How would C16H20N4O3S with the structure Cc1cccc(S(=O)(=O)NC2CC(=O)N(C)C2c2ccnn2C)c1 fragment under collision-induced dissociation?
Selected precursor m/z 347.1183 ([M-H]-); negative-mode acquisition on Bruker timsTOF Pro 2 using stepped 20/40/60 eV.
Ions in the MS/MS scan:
347.119 999 C16H19N4O3S-
170.028 810 C7H8NO2S-
106.066 287 C7H8N-
155.017 87 C7H7O2S-
79.980 31 H2NO2S-
107.049 21
Ion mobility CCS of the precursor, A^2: 192.5
